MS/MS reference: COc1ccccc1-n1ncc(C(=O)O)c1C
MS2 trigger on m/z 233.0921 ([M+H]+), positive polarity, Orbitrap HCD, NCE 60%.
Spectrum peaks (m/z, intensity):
95.049   0.17 (C6H7O+);
117.057   0.15;
118.065   0.16;
130.065   0.21;
133.052   0.14;
143.060   0.25 (C9H7N2+);
145.076   1.00 (C9H9N2+);
146.060   0.37;
146.084   0.22 (C9H10N2+);
147.068   0.15;
157.076   0.37 (C10H9N2+);
171.055   0.23 (C10H7N2O+);
172.063   0.18 (C10H8N2O+);
173.071   0.42 (C10H9N2O+);
174.079   0.17 (C10H10N2O+);
189.066   0.56 (C10H9N2O2+)
